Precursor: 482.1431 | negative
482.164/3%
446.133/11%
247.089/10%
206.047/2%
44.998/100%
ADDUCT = [M+HCOO]-
FORMULA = C20H27N3O4S2
PRECURSOR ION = C21H28N3O6S2-
SMILES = Cc1cccc2sc(N(CC3CCCO3)C(=O)C3CCN(S(C)(=O)=O)CC3)nc12
INSTRUMENT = Orbitrap ID-X
COLLISION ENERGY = 15% (normalized)
